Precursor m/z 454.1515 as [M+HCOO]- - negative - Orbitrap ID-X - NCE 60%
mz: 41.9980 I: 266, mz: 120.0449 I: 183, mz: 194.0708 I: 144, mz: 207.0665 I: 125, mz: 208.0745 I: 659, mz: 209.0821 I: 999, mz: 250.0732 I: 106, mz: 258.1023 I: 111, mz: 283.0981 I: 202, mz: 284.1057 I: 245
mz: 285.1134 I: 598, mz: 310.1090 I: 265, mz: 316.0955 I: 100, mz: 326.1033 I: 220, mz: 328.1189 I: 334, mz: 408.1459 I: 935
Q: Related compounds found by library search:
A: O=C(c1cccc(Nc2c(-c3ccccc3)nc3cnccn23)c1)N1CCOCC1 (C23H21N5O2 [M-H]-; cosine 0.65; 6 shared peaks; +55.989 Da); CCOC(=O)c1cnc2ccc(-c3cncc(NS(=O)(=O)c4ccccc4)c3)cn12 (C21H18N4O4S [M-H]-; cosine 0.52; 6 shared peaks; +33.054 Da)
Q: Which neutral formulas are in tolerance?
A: C11H26F2N5O7P (-1.2 ppm), C24H19N5O2 (-1.4 ppm), C21H25F2NO3S (+2.4 ppm), C21H28FNO2S2 (-3.1 ppm); 68 CHNOPSFCl formulas within 5 ppm
Q: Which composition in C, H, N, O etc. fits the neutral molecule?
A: C24H19N5O2
Q: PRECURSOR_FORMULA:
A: C25H20N5O4-
Q: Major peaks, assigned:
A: 408.1459 C24H18N5O2-; 328.1189 C19H14N5O-; 41.9980 CNO-
Q: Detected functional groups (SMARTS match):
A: amide; aniline nitrogen; benzene ring; furan; imidazole
Q: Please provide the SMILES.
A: O=C(NCc1ccco1)c1cccc(Nc2c(-c3ccccc3)nc3cnccn23)c1
Q: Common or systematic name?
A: N-[(FURAN-2-YL)METHYL]-3-({2-PHENYLIMIDAZO[1,2-A]PYRAZIN-3-YL}AMINO)BENZAMIDE
